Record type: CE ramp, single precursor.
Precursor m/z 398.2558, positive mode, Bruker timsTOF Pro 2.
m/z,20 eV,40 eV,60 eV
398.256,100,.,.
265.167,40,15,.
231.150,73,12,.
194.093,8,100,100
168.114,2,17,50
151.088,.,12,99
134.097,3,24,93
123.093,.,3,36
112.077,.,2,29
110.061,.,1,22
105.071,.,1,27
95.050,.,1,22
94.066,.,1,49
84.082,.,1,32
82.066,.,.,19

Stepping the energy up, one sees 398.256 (C22H32N5O2+) lose its lead to 194.093 (C9H12N3O2+).
{"adduct": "[M+H]+", "fragments": "265.167 C13H21N4O2+; 231.150 C14H19N2O+; 194.093 C9H12N3O2+; 168.114 C8H14N3O+; 151.088 C8H11N2O+; 134.097 C9H12N+; 123.093 C7H11N2+; 112.077 C6H10NO+", "formula": "C22H31N5O2", "smiles": "C1c2ccccc2CCN1C(C)(C)CNC(=O)N1CCC(c2nc(C)no2)CC1"}
